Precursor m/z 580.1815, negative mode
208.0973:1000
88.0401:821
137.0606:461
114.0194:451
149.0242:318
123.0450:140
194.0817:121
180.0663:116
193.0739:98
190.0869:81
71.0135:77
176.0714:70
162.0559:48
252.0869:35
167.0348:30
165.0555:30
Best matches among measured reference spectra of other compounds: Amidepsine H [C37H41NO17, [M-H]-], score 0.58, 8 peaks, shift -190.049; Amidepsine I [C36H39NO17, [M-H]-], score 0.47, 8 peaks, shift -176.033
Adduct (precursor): [M-H]-
Which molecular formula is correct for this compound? C30H31NO11
Best-matching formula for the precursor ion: C30H30NO11-
Chemical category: Phenylpropanoids and polyketides / Depsides and depsidones
Groups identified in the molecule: carboxylic acid, ester, amide, phenol, methoxy, benzene ring
Compound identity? Amidepsine E
Report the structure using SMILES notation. COc1cc(C)c(C(=O)Oc2cc(C)c(C(=O)Oc3cc(C)c(C(=O)NC(C)C(=O)O)c(O)c3)c(OC)c2)c(OC)c1
MS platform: Orbitrap ID-X
Which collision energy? NCE 45
